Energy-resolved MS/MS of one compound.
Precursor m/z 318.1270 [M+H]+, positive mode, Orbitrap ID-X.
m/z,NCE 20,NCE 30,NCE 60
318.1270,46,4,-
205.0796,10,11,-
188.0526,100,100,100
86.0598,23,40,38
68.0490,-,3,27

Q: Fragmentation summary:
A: 205.0796 C11H13N2S+, 188.0526 C11H10NS+, 86.0598 C4H8NO+, 68.0490 C4H6N+
Q: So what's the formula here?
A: C16H19N3O2S
Q: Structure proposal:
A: Cc1ncsc1-c1ccc(CNC(=O)C2CC(O)CN2)cc1
Q: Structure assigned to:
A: (2S,4R)-4-hydroxy-N-(4-(4-methylthiazol-5-yl)benzyl)pyrrolidine-2-carboxamide
